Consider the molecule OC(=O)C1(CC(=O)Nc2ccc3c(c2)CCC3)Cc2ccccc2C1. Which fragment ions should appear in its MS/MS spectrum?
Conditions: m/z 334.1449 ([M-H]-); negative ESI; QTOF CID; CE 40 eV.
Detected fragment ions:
mass = 115.056; 129.071; 130.066; 132.082; 157.066; 183.045; 201.055; 288.139; 290.155; 298.124; 316.133
Relative intensity = 4; 5; 6; 100; 19; 24; 2; 7; 3; 2; 4
